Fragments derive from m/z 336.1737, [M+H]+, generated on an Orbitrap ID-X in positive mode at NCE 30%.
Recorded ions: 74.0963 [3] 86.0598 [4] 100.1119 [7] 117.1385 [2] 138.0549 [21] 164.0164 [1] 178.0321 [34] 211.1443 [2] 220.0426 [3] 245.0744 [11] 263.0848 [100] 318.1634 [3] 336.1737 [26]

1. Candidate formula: C17H25N3O2S
2. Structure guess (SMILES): CCN(CC)CCNC(=O)CC1CSc2ccccc2NC1=O
